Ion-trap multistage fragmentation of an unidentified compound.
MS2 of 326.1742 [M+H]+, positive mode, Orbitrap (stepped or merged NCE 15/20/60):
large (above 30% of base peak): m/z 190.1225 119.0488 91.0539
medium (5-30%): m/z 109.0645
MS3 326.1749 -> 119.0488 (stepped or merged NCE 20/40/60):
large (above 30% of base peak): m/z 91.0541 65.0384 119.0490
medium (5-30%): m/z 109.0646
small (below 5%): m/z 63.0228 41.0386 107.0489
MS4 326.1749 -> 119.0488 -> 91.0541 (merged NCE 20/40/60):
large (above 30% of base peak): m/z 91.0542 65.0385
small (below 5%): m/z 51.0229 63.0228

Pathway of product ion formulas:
C20H24NO3+ -(C12H17NO2)-> C8H7O+ -(CO)-> C7H7+
{"formula": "C20H23NO3", "smiles": "CCC(COC(=O)c1ccccc1C)NC(=O)c1ccccc1C"}
